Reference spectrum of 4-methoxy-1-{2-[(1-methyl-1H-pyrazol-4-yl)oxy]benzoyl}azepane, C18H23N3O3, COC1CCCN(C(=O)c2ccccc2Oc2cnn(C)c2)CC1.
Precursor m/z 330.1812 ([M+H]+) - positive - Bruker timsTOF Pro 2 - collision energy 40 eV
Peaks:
STRONG, > 30 % at m/z 174.0553 201.0663.
MEDIUM, 5–30 % at m/z 121.0288 133.0287 146.0604 147.0458 160.0397.
Collision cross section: 179.9
